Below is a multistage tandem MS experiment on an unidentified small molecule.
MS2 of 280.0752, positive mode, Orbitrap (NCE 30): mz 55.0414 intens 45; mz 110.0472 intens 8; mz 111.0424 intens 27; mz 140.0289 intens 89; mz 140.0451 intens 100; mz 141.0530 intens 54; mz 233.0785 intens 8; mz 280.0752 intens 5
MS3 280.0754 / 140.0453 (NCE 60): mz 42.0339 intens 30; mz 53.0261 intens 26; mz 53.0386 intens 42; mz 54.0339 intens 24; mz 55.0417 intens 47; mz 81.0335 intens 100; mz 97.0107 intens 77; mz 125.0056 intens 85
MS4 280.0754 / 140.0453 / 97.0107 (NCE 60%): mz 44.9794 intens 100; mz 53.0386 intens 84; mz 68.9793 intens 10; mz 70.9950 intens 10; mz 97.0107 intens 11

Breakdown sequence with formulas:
C12H14N3O3S+, minus C7H8OS gives C5H6N3O2+
Question: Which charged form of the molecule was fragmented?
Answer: [M+H]+
Question: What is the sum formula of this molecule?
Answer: C12H13N3O3S
Question: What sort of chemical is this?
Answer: Azoles / Imidazoles
Question: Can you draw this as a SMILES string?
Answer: CSc1ccc(OCc2ncc([N+](=O)[O-])n2C)cc1
Question: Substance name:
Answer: Fexinidazole
